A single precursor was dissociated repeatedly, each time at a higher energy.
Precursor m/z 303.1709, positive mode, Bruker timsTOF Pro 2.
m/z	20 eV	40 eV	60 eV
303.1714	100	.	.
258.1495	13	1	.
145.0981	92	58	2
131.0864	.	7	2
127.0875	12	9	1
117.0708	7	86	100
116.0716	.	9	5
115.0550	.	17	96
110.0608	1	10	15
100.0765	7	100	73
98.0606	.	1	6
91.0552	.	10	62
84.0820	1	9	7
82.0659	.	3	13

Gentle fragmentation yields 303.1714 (C17H23N2O3+) as the main ion, while stronger fragmentation makes 117.0708 (C9H9+) the main ion.
1. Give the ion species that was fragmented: [M+H]+
2. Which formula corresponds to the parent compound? C17H22N2O3
3. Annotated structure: NC(=O)C1(O)CCCN(C(=O)CCC=Cc2ccccc2)C1
4. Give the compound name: 3-hydroxy-1-(5-phenylpent-4-enoyl)piperidine-3-carboxamide
